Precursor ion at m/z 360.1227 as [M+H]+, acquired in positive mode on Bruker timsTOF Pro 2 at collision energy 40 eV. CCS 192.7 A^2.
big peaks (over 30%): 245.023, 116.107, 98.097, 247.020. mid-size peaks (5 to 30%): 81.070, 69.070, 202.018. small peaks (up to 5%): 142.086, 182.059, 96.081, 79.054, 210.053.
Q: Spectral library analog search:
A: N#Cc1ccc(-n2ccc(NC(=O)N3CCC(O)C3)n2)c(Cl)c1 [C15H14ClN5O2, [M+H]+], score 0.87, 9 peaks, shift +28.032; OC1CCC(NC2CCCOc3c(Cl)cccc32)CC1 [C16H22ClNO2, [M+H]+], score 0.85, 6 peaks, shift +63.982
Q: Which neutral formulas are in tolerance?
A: C17H18ClN5O2 (+1.5 ppm), C16H19F2NO6 (-7.3 ppm), C12H20F3N3O4S (+7.7 ppm), C14H19ClF5N3 (-9.3 ppm); 88 CHNOPSFCl formulas within 10 ppm
Q: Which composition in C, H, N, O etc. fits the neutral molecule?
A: C17H18ClN5O2
Q: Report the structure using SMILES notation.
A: CC1CN(C(=O)Nc2ccn(-c3ccc(C#N)cc3Cl)n2)CC1CO
